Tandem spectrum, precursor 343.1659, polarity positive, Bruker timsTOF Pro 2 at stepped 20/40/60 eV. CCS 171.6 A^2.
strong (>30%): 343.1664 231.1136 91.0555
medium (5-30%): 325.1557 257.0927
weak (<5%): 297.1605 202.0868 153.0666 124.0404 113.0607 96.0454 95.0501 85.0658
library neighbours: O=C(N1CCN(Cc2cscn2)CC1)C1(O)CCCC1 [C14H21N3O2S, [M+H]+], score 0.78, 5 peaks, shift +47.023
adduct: [M+H]+
neutral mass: 342.1580
candidate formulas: C19H22N2O4 (+1.9 ppm), C17H27O5P (-2.9 ppm), C11H26N4O6S (+3.9 ppm), C14H31ClN2OS2 (+5.8 ppm), C14H28F2N2OS2 (-7.3 ppm); 56 CHNOPSFCl formulas within 10 ppm
formula: C19H22N2O4
diagnostic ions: 91.0555 = benzyl/tropylium
groups: amide, imide, alcohol, benzene ring, pyrrolidine
smiles: O=C1C2CN(C(=O)C3(CO)CCC3)CC2C(=O)N1Cc1ccccc1
